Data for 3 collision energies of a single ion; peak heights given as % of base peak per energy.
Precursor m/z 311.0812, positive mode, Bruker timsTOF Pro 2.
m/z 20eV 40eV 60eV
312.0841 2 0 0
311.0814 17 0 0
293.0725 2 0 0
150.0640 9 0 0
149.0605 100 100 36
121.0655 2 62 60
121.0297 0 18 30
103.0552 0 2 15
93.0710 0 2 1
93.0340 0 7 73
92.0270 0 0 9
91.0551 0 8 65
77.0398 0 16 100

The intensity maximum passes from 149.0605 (C9H9O2+) at low energy to 77.0398 (C6H5+) at high energy.
So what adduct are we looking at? [M+H]+
Main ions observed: 149.0605 C9H9O2+, 121.0655 C8H9O+, 121.0297 C7H5O2+, 103.0552 C8H7+, 93.0340 C6H5O+, 91.0551 C7H7+, 77.0398 C6H5+
Formula: C12H14N4O4S
Q: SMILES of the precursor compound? CCOc1cccc(C(=O)Nc2nnc(S(C)(=O)=O)[nH]2)c1
